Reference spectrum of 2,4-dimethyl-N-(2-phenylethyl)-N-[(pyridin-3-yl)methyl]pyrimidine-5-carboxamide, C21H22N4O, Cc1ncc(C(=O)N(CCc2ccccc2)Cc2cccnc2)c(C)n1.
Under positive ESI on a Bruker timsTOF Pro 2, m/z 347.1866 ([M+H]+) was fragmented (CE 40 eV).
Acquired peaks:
[
* 92.050 10
* 94.029 23
* 94.065 59
* 96.044 16
* 105.070 24
* 107.061 16
* 135.056 100
* 137.071 13
]
